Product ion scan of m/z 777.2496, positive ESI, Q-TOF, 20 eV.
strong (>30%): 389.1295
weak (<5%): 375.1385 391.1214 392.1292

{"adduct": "[2M+H]+", "neutral_mass": "388.1205", "formula": "C18H20N4O4S"}
